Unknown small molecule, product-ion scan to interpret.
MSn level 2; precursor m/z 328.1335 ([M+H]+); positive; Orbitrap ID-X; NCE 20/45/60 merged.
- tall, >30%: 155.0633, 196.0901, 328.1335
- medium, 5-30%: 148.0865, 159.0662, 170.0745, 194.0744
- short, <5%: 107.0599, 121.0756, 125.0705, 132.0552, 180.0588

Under [M+H]+, neutral M equals 328.1335 - 1.0073 = 327.1262 Da.
Against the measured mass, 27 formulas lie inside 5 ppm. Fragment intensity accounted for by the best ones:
C14H19ClFN5O 0.0 ppm, 100%
C13H19FN5O2P +0.6 ppm, 100%
C15H17N7S -1.2 ppm, 98%
C14H21N3O4S +2.9 ppm, 86%
C12H18FN7OS -4.7 ppm, 100%
Tie-break: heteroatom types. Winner C15H17N7S (-1.2 ppm, RDBE 11); runner-up C14H19ClFN5O needs more element kinds.
Taking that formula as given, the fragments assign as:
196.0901 C9H14N3S+, loss of C6H4N4
194.0744 C9H12N3S+, loss of C6H6N4
170.0745 C7H12N3S+, loss of C8H6N4
159.0662 C8H7N4+, loss of C7H11N3S
148.0865 C8H10N3+, loss of C7H8N4S
107.0599 C6H7N2+, loss of C9H11N5S
Cleaved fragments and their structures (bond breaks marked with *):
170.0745 *N(C)c1cc(C)nc(SC)n1
159.0662 *C1CN(c2nccnc2C#N)C1
The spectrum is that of 3-(3-{methyl[6-methyl-2-(methylsulfanyl)pyrimidin-4-yl]amino}azetidin-1-yl)pyrazine-2-carbonitrile, C15H17N7S, SMILES CSc1nc(C)cc(N(C)C2CN(c3nccnc3C#N)C2)n1.
